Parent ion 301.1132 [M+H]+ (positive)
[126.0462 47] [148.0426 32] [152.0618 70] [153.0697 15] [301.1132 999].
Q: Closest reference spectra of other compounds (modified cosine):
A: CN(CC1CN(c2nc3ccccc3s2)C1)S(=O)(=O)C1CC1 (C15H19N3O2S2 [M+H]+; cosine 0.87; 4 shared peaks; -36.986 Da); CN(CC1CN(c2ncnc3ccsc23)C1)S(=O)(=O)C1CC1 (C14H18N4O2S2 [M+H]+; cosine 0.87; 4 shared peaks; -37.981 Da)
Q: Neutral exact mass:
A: 300.1056
Q: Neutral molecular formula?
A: C12H17FN4O2S
Q: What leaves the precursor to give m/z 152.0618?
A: C5H11NO2S
Q: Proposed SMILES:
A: CN(CC1CN(c2ncncc2F)C1)S(=O)(=O)C1CC1
Q: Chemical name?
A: N-{[1-(5-fluoropyrimidin-4-yl)azetidin-3-yl]methyl}-N-methylcyclopropanesulfonamide
Q: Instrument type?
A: Orbitrap ID-X
Q: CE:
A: NCE 20
